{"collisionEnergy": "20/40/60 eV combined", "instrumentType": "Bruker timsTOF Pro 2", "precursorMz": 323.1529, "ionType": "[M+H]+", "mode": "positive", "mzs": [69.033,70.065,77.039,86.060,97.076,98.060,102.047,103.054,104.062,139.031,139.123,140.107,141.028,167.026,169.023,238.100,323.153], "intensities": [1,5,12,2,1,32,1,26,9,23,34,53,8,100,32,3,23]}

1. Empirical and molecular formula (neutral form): C17H23ClN2O2
2. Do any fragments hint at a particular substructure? 77.039 = phenyl; 70.065 = pyrrolinium (proline/pyrrolidine immonium)
3. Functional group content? amide; lactam; benzene ring; aryl chloride
4. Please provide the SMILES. Cc1cc(Cl)c(C(=O)NC(C)CCN2CCCC2=O)cc1C
5. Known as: 2-chloro-4,5-dimethyl-N-[4-(2-oxopyrrolidin-1-yl)butan-2-yl]benzamide
